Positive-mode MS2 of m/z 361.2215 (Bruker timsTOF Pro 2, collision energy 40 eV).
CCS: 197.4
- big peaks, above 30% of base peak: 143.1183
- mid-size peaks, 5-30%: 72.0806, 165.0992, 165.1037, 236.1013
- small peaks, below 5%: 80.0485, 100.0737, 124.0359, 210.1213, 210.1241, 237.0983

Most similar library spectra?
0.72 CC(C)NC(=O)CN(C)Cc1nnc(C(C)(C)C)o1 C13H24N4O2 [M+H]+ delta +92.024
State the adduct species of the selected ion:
[M+Na]+
So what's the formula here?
C17H30N4O3
Formula, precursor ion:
C17H30N4NaO3+
Exercise: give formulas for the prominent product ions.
236.1013 C9H15N3NaO3+; 210.1213 C8H17N3NaO2+; 165.1037 C9H13N2O+; 165.0992 C7H14N2NaO+; 143.1183 C7H15N2O+; 72.0806 C4H10N+
Translate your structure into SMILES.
CC(C)NC(=O)CN(C)CC(=O)NC(=O)NCCC1=CCCCC1
